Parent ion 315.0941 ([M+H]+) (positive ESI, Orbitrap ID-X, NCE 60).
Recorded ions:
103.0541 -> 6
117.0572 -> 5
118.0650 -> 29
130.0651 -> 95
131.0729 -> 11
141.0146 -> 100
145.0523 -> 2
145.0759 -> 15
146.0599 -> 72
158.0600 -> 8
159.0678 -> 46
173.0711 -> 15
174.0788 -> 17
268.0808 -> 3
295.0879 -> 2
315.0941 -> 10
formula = C17H12F2N2O2
smiles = O=C(NCc1ccnc(-c2ccco2)c1)c1c(F)cccc1F
